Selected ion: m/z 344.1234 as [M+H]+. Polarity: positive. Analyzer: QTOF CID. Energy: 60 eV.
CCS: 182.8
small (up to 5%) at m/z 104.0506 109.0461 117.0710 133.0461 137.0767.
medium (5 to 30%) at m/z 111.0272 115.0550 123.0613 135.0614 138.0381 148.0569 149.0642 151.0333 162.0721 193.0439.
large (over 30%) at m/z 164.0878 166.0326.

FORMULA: C18H18FN3OS
SMILES: Cc1sc2nc(CN3CCc4ccc(F)cc4C3)[nH]c(=O)c2c1C
